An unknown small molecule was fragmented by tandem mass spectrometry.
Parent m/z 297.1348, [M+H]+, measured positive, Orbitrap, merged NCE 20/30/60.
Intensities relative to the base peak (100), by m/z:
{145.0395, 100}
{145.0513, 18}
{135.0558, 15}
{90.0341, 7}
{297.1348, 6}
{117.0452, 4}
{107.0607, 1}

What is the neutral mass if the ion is [M+H]+? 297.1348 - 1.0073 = 296.1275 Da.
Candidate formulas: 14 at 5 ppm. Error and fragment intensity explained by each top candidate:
C16H16N4O2 +0.7 ppm, 100%
C9H16N10S -1.6 ppm, 89%
C13H17FN4O3 -3.2 ppm, 100%
C11H17ClN8 +3.6 ppm, 100%
Fragment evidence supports C16H16N4O2 and C11H17ClN8 equally; accepted formula C16H16N4O2 at +0.7 ppm with RDBE 11.
Proposed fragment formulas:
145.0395 C8H5N2O+, loss of C8H12N2O
135.0558 C7H7N2O+, loss of C9H10N2O
117.0452 C7H5N2+, loss of C9H12N2O2
90.0341 C6H4N+, loss of C10H13N3O2
This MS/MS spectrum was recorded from Cc1cc(C2CCCN2C(=O)c2ccc3[nH]ncc3c2)no1, which has the formula C16H16N4O2.
Stereochemistry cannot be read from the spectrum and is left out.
